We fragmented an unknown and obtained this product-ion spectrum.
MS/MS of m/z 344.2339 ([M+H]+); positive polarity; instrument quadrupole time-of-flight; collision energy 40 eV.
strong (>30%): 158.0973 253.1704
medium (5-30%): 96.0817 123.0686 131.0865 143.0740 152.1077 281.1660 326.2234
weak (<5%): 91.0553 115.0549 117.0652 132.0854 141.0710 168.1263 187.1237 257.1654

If [M+H]+ is correct, the neutral compound is 344.2339 - 1.0073 = 343.2266 Da.
Searched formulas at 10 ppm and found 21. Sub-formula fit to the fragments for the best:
C11H31FN7O2P +1.6 ppm, 83%
C20H29N3O2 +1.9 ppm, 96%
C10H27F2N9O2 +3.0 ppm, 80%
C13H26FN9O +6.4 ppm, 60%
Looks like C20H29N3O2 is the answer: fragments fit, +1.9 ppm, RDBE 8.
Main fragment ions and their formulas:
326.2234 C20H28N3O+, loss of water (H2O)
281.1660 C18H21N2O+, loss of C2H9NO
253.1704 C17H21N2+, loss of C3H9NO2
158.0973 C11H12N+, loss of C9H18N2O2
152.1077 C9H14NO+, loss of C11H16N2O
143.0740 C10H9N+, loss of C10H21N2O2
131.0865 C10H11+, loss of C10H19N3O2
123.0686 C7H9NO+, loss of C13H21N2O
96.0817 C6H10N+, loss of C14H20N2O2
Everything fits CN(C)C(=O)CC1(O)CCCN(Cc2ccccc2C(C)(C)C#N)C1, a C20H29N3O2 molecule.
